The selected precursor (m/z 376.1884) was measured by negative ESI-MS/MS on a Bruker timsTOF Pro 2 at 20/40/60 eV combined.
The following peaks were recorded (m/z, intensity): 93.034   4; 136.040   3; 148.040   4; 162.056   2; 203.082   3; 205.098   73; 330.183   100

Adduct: [M+HCOO]-
Formula: C18H25N3O3
Precursor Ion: C19H26N3O5-
Rdbe: 8
Name: N-(cyclopentylmethyl)-4-(3-hydroxybenzoyl)piperazine-1-carboxamide
Smiles: O=C(NCC1CCCC1)N1CCN(C(=O)c2cccc(O)c2)CC1
